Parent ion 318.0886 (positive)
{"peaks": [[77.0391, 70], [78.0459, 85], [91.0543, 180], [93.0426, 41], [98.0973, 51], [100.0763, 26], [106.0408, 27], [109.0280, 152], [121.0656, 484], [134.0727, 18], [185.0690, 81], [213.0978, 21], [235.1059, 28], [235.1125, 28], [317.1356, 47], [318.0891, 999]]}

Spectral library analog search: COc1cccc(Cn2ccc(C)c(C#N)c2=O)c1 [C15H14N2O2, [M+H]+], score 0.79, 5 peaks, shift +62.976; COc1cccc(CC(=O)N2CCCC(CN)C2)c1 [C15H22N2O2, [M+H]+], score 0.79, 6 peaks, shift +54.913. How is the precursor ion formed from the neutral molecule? [M+Na]+. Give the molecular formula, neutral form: C13H17N3O3S. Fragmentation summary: 121.0656 C8H9O+; 91.0543 C7H7+; 78.0459 C6H6+. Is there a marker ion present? 91.0543 = benzyl/tropylium; 77.0391 = phenyl. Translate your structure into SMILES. CCn1c(C)nnc1S(=O)(=O)Cc1cccc(OC)c1. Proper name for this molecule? 4-ethyl-3-[(3-methoxyphenyl)methanesulfonyl]-5-methyl-4H-1,2,4-triazole. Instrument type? Bruker timsTOF Pro 2. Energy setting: 20/40/60 eV combined. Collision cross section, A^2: 167.6.
